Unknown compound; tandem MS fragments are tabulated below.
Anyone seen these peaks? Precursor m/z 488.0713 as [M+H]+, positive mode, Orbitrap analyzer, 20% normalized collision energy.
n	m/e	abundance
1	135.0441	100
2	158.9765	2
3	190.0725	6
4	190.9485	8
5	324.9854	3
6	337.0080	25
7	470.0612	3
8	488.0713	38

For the [M+H]+ case the neutral comes to 488.0713 - 1.0073 = 487.0640 Da.
Elemental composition C22H19Cl2N5O2S (+0.8 ppm, RDBE 15), picked from 227 formulas within 5 ppm.
Product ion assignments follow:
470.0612 C22H18Cl2N5OS+, loss of water (H2O)
337.0080 C14H11Cl2N4S+, loss of C8H9NO2
190.9485 C7H5Cl2S+, loss of C15H15N5O2
190.0725 C8H8N5O+, loss of C14H12Cl2OS
135.0441 C8H7O2+, loss of C14H13Cl2N5S; methylenedioxybenzyl or methoxybenzoyl
Assign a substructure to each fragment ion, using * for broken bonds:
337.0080 *CCc1nnc2ccc(SCc3ccc(Cl)cc3Cl)nn12
190.9485 *SCc1ccc(Cl)cc1Cl
190.0725 *C(=O)NCCc1nnc2ccc(*)nn12
135.0441 *C(=O)c1ccc(OC)cc1
Our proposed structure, c1cc(C(=O)NCCc2nnc3ccc(SCc4ccc(Cl)cc4Cl)nn23)ccc1OC, matches the formula C22H19Cl2N5O2S.
